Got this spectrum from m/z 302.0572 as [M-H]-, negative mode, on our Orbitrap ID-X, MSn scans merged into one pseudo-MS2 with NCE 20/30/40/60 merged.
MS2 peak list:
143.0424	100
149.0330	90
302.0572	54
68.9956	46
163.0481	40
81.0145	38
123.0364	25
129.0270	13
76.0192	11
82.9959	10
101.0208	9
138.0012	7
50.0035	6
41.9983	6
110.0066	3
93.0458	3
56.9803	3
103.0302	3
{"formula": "C12H12F3N3OS", "smiles": "Cc1cc(C(F)(F)F)nn1CC(=O)NCc1cccs1"}
